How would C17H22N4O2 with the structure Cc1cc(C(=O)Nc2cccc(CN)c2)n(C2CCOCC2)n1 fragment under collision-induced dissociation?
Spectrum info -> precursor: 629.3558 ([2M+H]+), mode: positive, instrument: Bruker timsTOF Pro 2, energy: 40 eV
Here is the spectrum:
{135.092, 5}
{214.097, 20}
{215.107, 4}
{243.125, 34}
{298.157, 39}
{315.181, 100}
